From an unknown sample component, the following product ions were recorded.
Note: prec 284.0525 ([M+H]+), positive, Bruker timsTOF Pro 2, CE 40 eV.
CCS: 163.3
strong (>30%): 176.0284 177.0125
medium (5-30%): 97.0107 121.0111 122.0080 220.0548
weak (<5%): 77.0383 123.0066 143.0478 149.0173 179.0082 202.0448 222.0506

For [M+H]+ the neutral molecule weighs 284.0525 - 1.0073 = 283.0452.
Mass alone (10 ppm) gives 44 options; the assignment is C11H13N3O2S2, error +1.1 ppm, RDBE 7.
With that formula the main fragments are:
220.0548 C10H10N3OS+, loss of CH4OS
177.0125 C8H5N2OS+, loss of C3H9NOS
176.0284 C8H6N3S+, loss of C3H8O2S
Identity: N-(2-methanesulfinylethyl)-3-(thiophen-2-yl)-1H-pyrazole-5-carboxamide, C11H13N3O2S2, structure CS(=O)CCNC(=O)c1cc(-c2cccs2)n[nH]1.
